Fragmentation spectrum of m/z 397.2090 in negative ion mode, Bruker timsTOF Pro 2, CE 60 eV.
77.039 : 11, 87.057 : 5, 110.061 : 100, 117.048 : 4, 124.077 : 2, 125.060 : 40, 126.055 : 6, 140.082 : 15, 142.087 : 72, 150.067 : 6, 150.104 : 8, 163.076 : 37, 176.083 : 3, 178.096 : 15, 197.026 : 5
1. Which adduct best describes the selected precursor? [M+HCOO]-
2. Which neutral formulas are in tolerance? C17H28N4O4 (-0.7 ppm), C19H35Cl2F (+2.3 ppm), C15H27F3N4O2 (+6.2 ppm); 29 CHNOPSFCl formulas within 10 ppm
3. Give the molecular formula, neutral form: C17H28N4O4
4. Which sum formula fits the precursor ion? C18H29N4O6-
5. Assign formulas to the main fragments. 142.087 C7H12NO2-, 125.060 C7H9O2-, 110.061 C6H8NO-
6. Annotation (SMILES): COCC1(CC(=O)NCC2CC(c3nn(C)c(=O)n3C)CC2O)CC1
